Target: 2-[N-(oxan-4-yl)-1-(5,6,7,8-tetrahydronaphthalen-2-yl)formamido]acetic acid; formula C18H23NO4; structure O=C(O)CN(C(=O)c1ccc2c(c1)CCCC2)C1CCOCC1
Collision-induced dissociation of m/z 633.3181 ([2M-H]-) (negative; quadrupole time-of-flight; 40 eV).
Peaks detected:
186.0933 (21, C12H12NO-), 188.1036 (21), 224.1430 (36, C16H18N-), 272.1605 (18), 316.1586 (100, C18H22NO4-)
Ion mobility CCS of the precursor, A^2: 253.2
